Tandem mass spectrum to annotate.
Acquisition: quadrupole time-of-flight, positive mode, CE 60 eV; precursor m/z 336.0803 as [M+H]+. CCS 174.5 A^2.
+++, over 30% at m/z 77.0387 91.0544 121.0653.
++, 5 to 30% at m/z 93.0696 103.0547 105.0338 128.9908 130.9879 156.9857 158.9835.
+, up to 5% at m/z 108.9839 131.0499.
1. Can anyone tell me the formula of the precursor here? C17H16ClFNO3+
2. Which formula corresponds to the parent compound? C17H15ClFNO3
3. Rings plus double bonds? 10
4. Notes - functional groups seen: ester; amide; methoxy; benzene ring; aryl fluoride; aryl chloride
5. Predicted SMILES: COC(=O)CC(NC(=O)c1cc(Cl)ccc1F)c1ccccc1
